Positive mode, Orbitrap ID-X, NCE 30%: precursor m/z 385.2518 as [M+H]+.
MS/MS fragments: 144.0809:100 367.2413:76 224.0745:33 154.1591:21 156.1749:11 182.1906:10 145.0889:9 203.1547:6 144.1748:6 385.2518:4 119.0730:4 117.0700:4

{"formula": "C20H36N2O3S", "class": "Benzene and substituted derivatives / Phenylbutylamines", "smiles": "C(CCC(O)c1ccc(NS(C)(=O)=O)cc1)N(CC)CCCCCCC", "name": "Ibutilide"}
